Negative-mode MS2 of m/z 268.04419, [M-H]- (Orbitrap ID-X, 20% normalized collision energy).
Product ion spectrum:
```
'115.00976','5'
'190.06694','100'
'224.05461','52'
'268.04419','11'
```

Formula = C12H12FNO3S
Smiles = O=C(O)C1CSC(Cc2ccc(F)cc2)C(=O)N1
